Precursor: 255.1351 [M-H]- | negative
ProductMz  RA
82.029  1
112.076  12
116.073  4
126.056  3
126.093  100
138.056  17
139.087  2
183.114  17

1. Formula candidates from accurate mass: C12H20N2O4 (+0.3 ppm), C7H21ClN6O2 (+3.6 ppm), C10H19F3N2O2 (+9.8 ppm); 11 CHNOPSFCl formulas within 10 ppm
2. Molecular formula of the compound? C12H20N2O4
3. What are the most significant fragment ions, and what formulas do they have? 183.114 C9H15N2O2-, 138.056 C7H8NO2-, 126.093 C7H12NO-
4. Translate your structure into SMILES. CCN(CCC(=O)O)C(=O)C1CCN(C)C(=O)C1
5. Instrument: Bruker timsTOF Pro 2
6. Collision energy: 40 eV
7. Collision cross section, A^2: 162.1
